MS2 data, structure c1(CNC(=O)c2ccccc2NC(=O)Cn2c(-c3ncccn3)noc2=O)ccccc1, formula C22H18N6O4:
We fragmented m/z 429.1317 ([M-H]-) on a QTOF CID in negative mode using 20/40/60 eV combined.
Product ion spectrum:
# INTENSE (30-100%)
163.026 [C6H3N4O2-]	225.104 [C14H13N2O-]	429.132 [C22H17N6O4-]
# MODERATE (5-30%)
92.051 [C6H6N-]	188.083	233.072 [C15H9N2O-]	235.088 [C15H11N2O-]	250.099	251.083 [C15H11N2O2-]	280.110
# FAINT (0-5%)
145.042 [C8H5N2O-]	303.125
CCS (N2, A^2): 195.1
